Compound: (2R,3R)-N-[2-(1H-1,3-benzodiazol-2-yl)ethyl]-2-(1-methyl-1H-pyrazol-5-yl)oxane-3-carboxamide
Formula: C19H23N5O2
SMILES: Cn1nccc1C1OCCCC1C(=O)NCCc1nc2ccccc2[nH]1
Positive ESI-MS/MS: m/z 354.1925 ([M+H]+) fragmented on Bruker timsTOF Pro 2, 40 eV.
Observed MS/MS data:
HIGH [> 30 %]: 145.0768 [C9H9N2+] / 188.0827 [C10H10N3O+]. MID [5–30 %]: 132.0694 [C8H8N2+] / 167.1190 [C9H15N2O+]. LOW [≤ 5 %]: 95.0610 [C5H7N2+] / 162.1035 [C9H12N3+].
Ion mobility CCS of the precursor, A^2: 179.3
